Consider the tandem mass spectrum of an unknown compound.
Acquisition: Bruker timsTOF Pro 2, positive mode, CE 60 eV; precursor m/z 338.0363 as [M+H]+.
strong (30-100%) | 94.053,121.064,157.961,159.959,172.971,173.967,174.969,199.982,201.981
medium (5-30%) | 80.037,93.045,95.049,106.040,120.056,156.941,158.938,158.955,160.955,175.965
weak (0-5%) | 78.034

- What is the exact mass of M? 337.0287
- Composition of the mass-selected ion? C11H13BrN7O+
- Major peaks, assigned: 199.982 C6H7BrN3+; 173.967 C4H5BrN3+; 158.955 C4H4BrN2+; 156.941 C4H2BrN2+; 94.053 C5H6N2+
- Ion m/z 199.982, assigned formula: C6H7BrN3+
- Which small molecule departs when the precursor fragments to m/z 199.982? C5H6N4O
- Give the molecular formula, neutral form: C11H12BrN7O
- Ring/double-bond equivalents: 9
- Contained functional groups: lactam, aniline nitrogen, pyrimidine, aryl bromide
- Translate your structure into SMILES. CN(Cc1nnc2n1CCNC2=O)c1ncc(Br)cn1
- Chemical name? 3-{[(5-bromopyrimidin-2-yl)(methyl)amino]methyl}-5H,6H,7H,8H-[1,2,4]triazolo[4,3-a]pyrazin-8-one
